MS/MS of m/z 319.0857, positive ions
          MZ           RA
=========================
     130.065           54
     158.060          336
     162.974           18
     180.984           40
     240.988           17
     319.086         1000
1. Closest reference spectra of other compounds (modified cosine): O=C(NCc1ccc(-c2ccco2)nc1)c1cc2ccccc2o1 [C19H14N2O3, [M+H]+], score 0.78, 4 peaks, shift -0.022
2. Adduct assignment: [M+H]+
3. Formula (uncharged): C14H14N4O3S
4. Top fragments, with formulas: 158.060 C10H8NO+, 130.065 C9H8N+
5. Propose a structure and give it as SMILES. Cn1cc(S(=O)(=O)NCc2cccnc2-c2ccco2)cn1
6. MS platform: Orbitrap ID-X
7. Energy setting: 20% (normalized)
